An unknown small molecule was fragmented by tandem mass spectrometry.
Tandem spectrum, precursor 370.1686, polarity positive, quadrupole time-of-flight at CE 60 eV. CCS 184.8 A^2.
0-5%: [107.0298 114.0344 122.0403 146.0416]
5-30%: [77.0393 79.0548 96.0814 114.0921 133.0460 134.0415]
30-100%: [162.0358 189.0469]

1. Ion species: [M+H]+
2. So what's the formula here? C19H20FN5O2
3. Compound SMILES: O=C(NC1CC(Cn2cccn2)CC1O)c1c[nH]nc1-c1ccccc1F
4. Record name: rac-3-(2-fluorophenyl)-N-[(1R,2R)-2-hydroxy-4-[(1H-pyrazol-1-yl)methyl]cyclopentyl]-1H-pyrazole-4-carboxamide
